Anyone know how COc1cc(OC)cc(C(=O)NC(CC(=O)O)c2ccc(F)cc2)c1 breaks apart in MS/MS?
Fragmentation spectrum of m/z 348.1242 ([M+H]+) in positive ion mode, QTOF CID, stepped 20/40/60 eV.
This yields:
77.0387:18 97.0450:30 107.0495:10 122.0367:34 124.0527:19 125.0401:54 137.0603:34 139.0760:37 149.0402:9 165.0553:100 167.0524:8 182.0821:88
